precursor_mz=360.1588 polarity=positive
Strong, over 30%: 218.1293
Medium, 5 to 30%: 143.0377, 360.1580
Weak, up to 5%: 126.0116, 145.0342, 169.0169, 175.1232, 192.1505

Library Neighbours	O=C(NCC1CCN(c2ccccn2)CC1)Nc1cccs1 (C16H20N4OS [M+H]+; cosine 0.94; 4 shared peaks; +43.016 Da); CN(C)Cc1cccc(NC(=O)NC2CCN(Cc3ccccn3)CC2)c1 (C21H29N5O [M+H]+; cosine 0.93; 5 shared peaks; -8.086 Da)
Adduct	[M+H]+
Formula	C18H22ClN5O
Precursor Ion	C18H23ClN5O+
Fragments	218.1293 C12H16N3O+; 169.0169 C7H6ClN2O+; 143.0377 C6H8ClN2+
Rdbe	10
Smiles	O=C(NCc1ccc(Cl)cn1)NC1CCN(Cc2ccncc2)CC1
Instrument	Bruker timsTOF Pro 2
Collision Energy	20 eV
Ccs	187.6
